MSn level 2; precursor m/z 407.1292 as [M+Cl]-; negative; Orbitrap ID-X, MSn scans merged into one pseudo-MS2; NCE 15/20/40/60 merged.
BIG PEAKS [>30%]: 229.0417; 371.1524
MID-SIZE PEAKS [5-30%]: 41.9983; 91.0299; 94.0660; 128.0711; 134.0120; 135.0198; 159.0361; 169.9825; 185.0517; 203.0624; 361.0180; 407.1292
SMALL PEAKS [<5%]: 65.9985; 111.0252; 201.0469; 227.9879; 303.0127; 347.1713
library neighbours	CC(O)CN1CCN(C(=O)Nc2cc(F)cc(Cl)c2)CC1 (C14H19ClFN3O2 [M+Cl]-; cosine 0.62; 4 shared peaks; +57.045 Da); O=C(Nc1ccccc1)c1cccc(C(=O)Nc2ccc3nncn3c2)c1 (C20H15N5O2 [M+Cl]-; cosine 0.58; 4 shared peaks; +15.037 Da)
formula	C19H21FN4O3
precursor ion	C19H21ClFN4O3-
fragments	371.1524 C19H20FN4O3-; 229.0417 C12H6FN2O2-; 203.0624 C11H8FN2O-; 185.0517 C11H6FN2-; 135.0198 C6H3N2O2-; 94.0660 C6H8N-; 91.0299 C5H3N2-; 41.9983 CNO-
neutral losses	ClH (hydrogen chloride) to 371.1524
smiles	O=C(Nc1ccc(Oc2ccc(F)cc2)nc1)N1CCN2CCOCC2C1
name	N-[6-(4-fluorophenoxy)pyridin-3-yl]-octahydropyrazino[2,1-c][1,4]oxazine-8-carboxamide
